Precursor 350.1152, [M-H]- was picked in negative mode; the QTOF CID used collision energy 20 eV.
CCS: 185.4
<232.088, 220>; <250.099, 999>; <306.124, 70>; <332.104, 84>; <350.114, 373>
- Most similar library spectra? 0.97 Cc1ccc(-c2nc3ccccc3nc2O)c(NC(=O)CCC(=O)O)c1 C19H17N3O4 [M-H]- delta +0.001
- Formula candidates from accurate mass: C19H17N3O4 (+1.6 ppm), C8H20ClF2N7O4 (-2.4 ppm), C12H19F6N3S (+5.9 ppm); 77 CHNOPSFCl formulas within 10 ppm
- Neutral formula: C19H17N3O4
- Write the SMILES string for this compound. Cc1cccc(-c2nc3ccccc3nc2O)c1NC(=O)CCC(=O)O
